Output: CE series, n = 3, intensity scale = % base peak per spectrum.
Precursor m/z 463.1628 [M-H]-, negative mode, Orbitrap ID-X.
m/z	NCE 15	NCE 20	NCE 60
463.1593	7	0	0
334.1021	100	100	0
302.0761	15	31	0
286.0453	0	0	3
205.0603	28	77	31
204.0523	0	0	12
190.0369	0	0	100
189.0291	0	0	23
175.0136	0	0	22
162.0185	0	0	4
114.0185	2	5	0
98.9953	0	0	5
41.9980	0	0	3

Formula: C24H24N4O6
Smiles: COC(=O)C(Cc1c[nH]c2ccccc12)NC(=O)Cn1cnc2cc(OC)c(OC)cc2c1=O
